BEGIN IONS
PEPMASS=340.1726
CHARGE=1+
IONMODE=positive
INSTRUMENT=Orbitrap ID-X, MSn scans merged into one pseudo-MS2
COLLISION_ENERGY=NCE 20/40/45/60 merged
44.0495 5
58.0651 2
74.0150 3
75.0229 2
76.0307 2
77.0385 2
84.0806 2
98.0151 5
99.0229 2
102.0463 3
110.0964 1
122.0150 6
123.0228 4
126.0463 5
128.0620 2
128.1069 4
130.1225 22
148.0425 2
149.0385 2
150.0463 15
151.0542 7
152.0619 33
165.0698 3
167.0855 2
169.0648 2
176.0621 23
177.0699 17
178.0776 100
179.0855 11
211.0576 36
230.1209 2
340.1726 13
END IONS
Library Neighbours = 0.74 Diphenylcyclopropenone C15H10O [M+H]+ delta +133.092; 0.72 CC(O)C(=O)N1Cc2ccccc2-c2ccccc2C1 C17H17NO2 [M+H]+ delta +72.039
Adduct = [M+H]+
Formula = C21H25NOS
Fragments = 211.0576 C14H11S+; 178.0776 C14H10+; 152.0619 C12H8+
Name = 4-(6,11-dihydrodibenzo[b,e]thiepin-11-yloxy)-1-methylazepane
Smiles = CN1CCCC(OC2c3ccccc3CSc3ccccc32)CC1
